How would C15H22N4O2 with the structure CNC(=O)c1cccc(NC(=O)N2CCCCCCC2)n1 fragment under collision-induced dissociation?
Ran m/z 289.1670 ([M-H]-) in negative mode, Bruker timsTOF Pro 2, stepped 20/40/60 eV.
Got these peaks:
91.030 41
119.025 61
176.047 100
232.146 24
289.167 51
CCS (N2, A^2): 175.5
